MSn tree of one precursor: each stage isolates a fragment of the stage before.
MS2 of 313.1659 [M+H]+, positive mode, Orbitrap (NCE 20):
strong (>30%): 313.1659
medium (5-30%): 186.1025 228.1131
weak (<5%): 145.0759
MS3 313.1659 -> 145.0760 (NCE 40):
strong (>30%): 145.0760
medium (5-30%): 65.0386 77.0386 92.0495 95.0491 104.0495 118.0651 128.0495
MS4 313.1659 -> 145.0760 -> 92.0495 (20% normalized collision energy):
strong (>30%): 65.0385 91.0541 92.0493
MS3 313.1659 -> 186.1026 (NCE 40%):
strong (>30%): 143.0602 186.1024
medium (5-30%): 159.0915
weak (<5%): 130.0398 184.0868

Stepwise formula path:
C17H21N4O2+ -(C8H12N2O2)-> C9H9N2+ -(C3H3N)-> C6H6N+
C17H21N4O2+ -(C6H9NO2)-> C11H12N3+
Q: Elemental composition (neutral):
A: C17H20N4O2
Q: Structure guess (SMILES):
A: Cc1nc2ccccc2nc1N1CCOC(C(=O)NC2CC2)C1
